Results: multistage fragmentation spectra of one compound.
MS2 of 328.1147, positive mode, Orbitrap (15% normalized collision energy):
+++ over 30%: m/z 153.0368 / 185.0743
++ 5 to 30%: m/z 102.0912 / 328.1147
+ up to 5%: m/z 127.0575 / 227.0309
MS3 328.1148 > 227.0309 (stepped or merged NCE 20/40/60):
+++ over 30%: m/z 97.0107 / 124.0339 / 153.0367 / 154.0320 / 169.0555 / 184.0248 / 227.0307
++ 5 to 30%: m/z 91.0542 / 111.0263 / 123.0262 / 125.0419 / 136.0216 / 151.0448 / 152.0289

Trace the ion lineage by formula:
C14H22N3O2S2+ -(C5H11NO)-> C9H11N2OS2+
ADDUCT: [M+H]+
FORMULA: C14H21N3O2S2
SMILES: CCc1c(C(=O)NNC(=S)NCC2CCCO2)csc1C
